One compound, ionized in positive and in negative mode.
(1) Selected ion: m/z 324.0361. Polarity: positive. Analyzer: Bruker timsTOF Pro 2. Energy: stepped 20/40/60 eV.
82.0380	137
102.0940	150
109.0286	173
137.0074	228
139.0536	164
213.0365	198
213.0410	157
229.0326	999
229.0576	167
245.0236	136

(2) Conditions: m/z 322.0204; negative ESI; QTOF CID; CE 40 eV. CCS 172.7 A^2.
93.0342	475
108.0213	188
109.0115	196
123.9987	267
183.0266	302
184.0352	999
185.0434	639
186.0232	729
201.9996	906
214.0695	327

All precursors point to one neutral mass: 323.0288 from 324.0361 as [M+H]+, 323.0277 from 322.0204 as [M-H]-.
- Formula: C14H13NO4S2
- Which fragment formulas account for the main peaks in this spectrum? from the [M-H]- precursor, 201.9996 C7H8NO2S2-, 185.0434 C12H9S-, 184.0352 C12H8S-, 183.0266 C12H7S-, 93.0342 C6H5O-
- Proposed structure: CNS(=O)(=O)c1ccc(Sc2ccccc2C(=O)O)cc1
